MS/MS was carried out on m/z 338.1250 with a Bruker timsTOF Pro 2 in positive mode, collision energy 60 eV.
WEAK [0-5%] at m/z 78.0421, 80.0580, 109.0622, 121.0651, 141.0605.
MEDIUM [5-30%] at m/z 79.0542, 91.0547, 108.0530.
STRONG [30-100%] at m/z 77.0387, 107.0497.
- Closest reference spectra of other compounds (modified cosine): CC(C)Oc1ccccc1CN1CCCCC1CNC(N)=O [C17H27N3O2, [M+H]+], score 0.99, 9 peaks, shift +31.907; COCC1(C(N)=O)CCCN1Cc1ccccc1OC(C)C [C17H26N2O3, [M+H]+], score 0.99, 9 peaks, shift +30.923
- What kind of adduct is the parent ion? [M+H]+
- neutral_monoisotopic_mass: 337.1170
- Formula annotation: C17H23NO2S2
- Interpreted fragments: 107.0497 C7H7O+; 91.0547 C7H7+; 79.0542 C6H7+; 77.0387 C6H5+
- From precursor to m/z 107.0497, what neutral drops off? C10H17NOS2
- Can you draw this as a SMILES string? c1(OC(C)C)ccccc1CS(=O)Cc1csc(C(C)C)n1
